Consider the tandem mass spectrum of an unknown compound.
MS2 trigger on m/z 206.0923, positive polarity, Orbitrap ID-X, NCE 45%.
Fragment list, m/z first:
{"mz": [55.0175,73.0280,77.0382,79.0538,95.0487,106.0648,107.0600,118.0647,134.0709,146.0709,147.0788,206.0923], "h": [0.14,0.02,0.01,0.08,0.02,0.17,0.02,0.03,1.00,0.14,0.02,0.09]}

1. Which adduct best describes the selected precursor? [M+H]+
2. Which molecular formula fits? C10H11N3O2
3. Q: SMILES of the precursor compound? c12ncc(C)cc1cn(CCC(=O)O)n2
